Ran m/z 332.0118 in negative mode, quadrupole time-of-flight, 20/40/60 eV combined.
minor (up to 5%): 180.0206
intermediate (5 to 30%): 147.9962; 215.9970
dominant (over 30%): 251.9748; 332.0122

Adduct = [M-H]-
Formula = C14H9Cl2N5O
Fragments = 251.9748 C10H4Cl2N3O-, 215.9970 C10H3ClN3O-
Rdbe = 12
Smiles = O=C(Nc1cc(-c2cc(Cl)cc(Cl)c2)[nH]n1)c1ccncn1
